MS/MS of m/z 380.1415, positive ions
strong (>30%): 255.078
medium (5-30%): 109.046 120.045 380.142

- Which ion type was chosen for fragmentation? [M+H]+
- Exact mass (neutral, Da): 379.1332
- Possible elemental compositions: C12H21N5O9 (+0.8 ppm), C21H18FN3O3 (+2.6 ppm), C12H28F2N3O2PS2 (+3.6 ppm), C11H24F2N3O7P (+5.9 ppm), C12H22ClN7O5 (-7.6 ppm); 114 CHNOPSFCl formulas within 10 ppm
- Neutral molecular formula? C21H18FN3O3
- Do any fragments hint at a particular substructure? 109.046 = fluorobenzyl
- Structure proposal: Cc1cc(=O)[nH]cc1C(=O)Nc1ccc(C(=O)NCc2ccc(F)cc2)cc1
- Instrument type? Bruker timsTOF Pro 2
- CE: 20 eV
- CCS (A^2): 203.0
